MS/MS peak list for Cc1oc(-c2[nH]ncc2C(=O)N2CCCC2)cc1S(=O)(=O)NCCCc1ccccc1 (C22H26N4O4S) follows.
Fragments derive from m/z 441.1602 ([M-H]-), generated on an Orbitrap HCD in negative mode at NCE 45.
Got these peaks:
medium [5-30%]: 164.083 [C8H10N3O-] 172.027 202.098 [C11H12N3O-] 214.099 [C12H12N3O-] 244.109 [C13H14N3O2-] 335.188. tall [above 30% of base peak]: 63.962 [O2S-] 64.970 [HO2S-] 198.059 [C9H12NO2S-] 242.093 [C13H12N3O2-].
